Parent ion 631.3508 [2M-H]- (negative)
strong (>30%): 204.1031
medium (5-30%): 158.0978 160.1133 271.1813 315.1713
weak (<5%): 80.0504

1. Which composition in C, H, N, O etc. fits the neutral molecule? C18H24N2O3
2. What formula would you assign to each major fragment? 315.1713 C18H23N2O3-, 271.1813 C17H23N2O-, 204.1031 C12H14NO2-, 160.1133 C11H14N-, 158.0978 C11H12N-
3. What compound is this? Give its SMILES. O=C(NCC1CC1C)N1CCC(c2ccccc2C(=O)O)CC1
4. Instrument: Bruker timsTOF Pro 2
5. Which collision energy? 60 eV
6. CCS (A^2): 248.6
